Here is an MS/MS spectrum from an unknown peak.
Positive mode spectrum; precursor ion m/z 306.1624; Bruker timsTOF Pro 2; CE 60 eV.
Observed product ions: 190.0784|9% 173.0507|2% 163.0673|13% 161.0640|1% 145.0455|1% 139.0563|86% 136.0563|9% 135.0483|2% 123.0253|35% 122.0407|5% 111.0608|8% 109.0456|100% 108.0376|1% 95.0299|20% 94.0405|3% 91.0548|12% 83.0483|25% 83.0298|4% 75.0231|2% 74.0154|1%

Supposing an [M+H]+ ion, M works out to 306.1624 - 1.0073 = 305.1551 Da.
Formula: C16H20FN3O2, +3.8 ppm, RDBE 8 (one of 24 candidates at 10 ppm).
Product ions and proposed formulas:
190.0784 C10H9FN3+, loss of C6H12O2
139.0563 C8H8FO+, loss of C8H13N3O
136.0563 C8H7FN+, loss of C8H14N2O2
123.0253 C7H4FO+, loss of C9H17N3O
109.0456 C7H6F+, loss of C9H15N3O2; fluorobenzyl
95.0299 C6H4F+, loss of C10H17N3O2
91.0548 C7H7+, loss of C9H14FN3O2; benzyl/tropylium
Cleavage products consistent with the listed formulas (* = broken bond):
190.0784 *C(Nc1cnn(*)c1)c1ccc(F)cc1
139.0563 *C(=O)C(*)c1ccc(F)cc1
109.0456 *C(*)c1ccc(F)cc1
95.0299 *c1ccc(F)cc1
Compound: COC(=O)C(Nc1cnn(C(C)(C)C)c1)c1ccc(F)cc1; Formula: C16H20FN3O2
